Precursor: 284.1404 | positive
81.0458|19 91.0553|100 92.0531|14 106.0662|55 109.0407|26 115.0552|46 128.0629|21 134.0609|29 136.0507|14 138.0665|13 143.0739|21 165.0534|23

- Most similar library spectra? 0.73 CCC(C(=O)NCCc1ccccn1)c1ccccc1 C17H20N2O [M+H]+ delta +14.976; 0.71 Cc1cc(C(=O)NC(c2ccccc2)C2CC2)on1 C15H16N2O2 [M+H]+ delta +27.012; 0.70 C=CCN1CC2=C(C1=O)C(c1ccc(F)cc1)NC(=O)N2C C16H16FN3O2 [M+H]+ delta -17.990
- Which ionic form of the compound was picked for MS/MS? [M+H]+
- Anyone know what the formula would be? C16H17N3O2
- Label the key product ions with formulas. 134.0609 C8H8NO+; 115.0552 C9H7+; 109.0407 C5H5N2O+; 106.0662 C7H8N+; 91.0553 C7H7+
- In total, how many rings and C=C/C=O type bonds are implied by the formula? 10
- Best-matching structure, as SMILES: C=CCN1CC2=C(C1=O)C(c1ccccc1)NC(=O)N2C
- Instrument: Bruker timsTOF Pro 2
- CE: 60 eV
- Collision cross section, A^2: 164.0
